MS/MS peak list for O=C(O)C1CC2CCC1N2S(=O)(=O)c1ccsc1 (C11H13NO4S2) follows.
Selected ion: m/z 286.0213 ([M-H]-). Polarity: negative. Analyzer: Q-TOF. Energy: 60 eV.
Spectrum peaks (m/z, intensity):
77.965 37 NO2S-
80.980 9 C4HS-
82.995 100 C4H3S-
96.004 14
96.998 10
124.023 16
146.959 35 C4H3O2S2-
161.969 27 C4H4NO2S2-
